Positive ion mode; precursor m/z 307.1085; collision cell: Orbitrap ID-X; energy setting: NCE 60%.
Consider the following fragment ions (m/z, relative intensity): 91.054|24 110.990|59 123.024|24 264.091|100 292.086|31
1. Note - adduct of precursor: [M+H]+
2. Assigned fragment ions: 292.086 C17H12N2O3+; 264.091 C16H12N2O2+; 91.054 C7H7+
3. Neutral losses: CH3 (a methyl radical) to 292.086
4. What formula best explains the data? C18H14N2O3
5. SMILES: COc1ccc(-c2nc3c(=O)n(C)c4ccccc4c3o2)cc1
